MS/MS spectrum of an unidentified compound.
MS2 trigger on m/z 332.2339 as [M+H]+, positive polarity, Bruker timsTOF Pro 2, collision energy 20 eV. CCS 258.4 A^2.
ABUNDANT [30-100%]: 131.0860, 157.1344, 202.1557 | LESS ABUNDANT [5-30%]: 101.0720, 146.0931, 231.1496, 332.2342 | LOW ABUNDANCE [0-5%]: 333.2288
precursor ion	C19H30N3O2+
fragments	202.1557 C9H20N3O2+; 157.1344 C8H17N2O+; 131.0860 C10H11+
formula	C19H29N3O2
smiles	CN(CC(=O)NC1CCCc2ccccc21)CC(=O)NC(C)(C)C
